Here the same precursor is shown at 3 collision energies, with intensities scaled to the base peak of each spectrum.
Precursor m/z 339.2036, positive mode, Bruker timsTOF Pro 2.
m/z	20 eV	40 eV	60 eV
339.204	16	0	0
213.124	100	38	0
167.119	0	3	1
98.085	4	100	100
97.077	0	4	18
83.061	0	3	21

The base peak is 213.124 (C10H17N2O3+) when the collision energy is low and 98.085 (C5H10N2+) when it is high.
1. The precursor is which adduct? [M+H]+
2. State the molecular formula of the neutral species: C16H26N4O4
3. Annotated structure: C(c1noc(CN2CCN(C3(C(=O)O)CCOC3)CC2)n1)C(C)C
4. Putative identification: 3-(4-{[3-(2-methylpropyl)-1,2,4-oxadiazol-5-yl]methyl}piperazin-1-yl)oxolane-3-carboxylic acid
